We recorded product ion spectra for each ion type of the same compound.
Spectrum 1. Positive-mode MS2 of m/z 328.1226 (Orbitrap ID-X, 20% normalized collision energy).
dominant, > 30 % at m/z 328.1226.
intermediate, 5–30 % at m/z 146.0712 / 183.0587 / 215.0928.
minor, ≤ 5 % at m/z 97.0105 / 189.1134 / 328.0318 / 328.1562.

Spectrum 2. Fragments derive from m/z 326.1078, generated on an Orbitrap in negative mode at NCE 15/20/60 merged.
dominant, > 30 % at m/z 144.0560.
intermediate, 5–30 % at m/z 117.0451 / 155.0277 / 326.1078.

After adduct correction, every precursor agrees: 327.1153 from 328.1226 as [M+H]+, 327.1151 from 326.1078 as [M-H]-.
{"formula": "C16H17N5OS", "fragments": "from the [M-H]- precursor, 155.0277 C6H7N2OS-; 144.0560 C8H6N3-", "smiles": "O=C(NCCn1cc(-c2ccncc2)cn1)NCc1cccs1", "name": "3-{2-[4-(pyridin-4-yl)-1H-pyrazol-1-yl]ethyl}-1-[(thiophen-2-yl)methyl]urea"}
